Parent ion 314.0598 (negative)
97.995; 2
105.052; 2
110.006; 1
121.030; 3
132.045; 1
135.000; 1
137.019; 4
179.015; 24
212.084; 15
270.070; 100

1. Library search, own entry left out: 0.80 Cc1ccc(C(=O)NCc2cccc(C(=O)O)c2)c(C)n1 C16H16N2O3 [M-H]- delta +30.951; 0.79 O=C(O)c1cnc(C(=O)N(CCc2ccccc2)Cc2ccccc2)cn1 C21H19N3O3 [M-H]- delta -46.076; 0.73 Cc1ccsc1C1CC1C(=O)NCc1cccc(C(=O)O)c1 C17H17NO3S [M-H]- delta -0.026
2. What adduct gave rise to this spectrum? [M-H]-
3. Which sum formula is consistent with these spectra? C15H13N3O3S
4. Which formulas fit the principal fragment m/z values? 270.070 C14H12N3OS-; 137.019 C6H5N2S-
5. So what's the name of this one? (2S)-2-(2-{imidazo[2,1-b][1,3]thiazol-6-yl}acetamido)-2-phenylacetic acid
6. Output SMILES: c1ccc(C(NC(=O)Cc2cn3ccsc3n2)C(=O)O)cc1
7. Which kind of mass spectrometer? Bruker timsTOF Pro 2
8. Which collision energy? 20/40/60 eV combined
9. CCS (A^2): 184.4
